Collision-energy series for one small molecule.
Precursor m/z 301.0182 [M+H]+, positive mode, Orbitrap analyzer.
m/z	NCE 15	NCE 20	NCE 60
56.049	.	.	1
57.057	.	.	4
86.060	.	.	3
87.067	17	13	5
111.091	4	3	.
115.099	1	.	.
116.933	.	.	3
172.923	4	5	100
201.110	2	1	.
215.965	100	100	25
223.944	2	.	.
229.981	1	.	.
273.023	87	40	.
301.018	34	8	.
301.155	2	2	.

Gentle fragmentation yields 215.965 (C7H7BrNO2+) as the main ion, while stronger fragmentation makes 172.923 (C5H2BrO2+) the main ion.
Fragments	273.023 C10H14BrN2O2+; 215.965 C7H7BrNO2+; 172.923 C5H2BrO2+; 87.067 C4H9NO+
Formula	C11H13BrN2O3
Smiles	CCC1C(=O)NCCN1C(=O)c1ccc(Br)o1
